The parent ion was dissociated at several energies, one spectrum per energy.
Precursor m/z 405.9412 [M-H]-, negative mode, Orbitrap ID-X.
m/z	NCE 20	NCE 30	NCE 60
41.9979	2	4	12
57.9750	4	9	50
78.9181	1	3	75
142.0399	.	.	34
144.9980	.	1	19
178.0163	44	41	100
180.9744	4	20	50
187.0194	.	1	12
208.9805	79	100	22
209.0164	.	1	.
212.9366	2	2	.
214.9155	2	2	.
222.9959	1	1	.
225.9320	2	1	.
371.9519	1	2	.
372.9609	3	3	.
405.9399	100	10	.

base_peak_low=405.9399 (C16H10BrClN3OS-); base_peak_high=178.0163 (C8H5ClN3-)
formula	C16H11BrClN3OS
smiles	O=C(CSc1n[nH]c(-c2ccccc2Cl)n1)c1ccc(Br)cc1
